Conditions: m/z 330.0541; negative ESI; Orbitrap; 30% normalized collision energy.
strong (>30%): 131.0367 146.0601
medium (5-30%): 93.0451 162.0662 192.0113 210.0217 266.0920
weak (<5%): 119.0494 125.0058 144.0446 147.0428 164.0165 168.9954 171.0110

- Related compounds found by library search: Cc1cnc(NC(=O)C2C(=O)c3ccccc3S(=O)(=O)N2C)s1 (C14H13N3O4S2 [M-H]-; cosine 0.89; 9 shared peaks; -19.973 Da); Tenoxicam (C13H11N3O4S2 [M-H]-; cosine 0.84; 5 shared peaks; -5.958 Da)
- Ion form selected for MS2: [M-H]-
- Assigned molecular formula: C15H13N3O4S
- Which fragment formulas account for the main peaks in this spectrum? 266.0920 C15H12N3O2-; 210.0217 C9H8NO3S-; 192.0113 C9H6NO2S-; 162.0662 C8H8N3O-; 147.0428 C7H5N3O-; 146.0601 C9H8NO-; 131.0367 C8H5NO-; 93.0451 C5H5N2-
- Compound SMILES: CN1C(C(=O)Nc2ccccn2)=C(O)c2ccccc2S1(=O)=O
- Putative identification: piroxicam
